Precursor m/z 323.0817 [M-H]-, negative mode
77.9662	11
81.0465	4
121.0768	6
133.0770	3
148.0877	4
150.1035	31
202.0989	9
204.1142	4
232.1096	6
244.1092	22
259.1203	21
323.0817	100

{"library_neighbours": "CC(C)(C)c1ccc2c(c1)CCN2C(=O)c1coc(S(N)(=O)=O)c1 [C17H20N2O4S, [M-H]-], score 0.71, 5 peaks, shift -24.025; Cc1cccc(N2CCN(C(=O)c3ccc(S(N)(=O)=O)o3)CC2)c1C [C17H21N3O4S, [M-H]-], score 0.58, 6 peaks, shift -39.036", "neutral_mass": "324.0892", "formula": "C13H16N4O4S", "smiles": "NS(=O)(=O)c1cc(C(=O)N2CCCC(c3ccn[nH]3)C2)co1", "instrument": "Bruker timsTOF Pro 2", "collision_energy": "stepped 20/40/60 eV", "ccs": "166.4"}
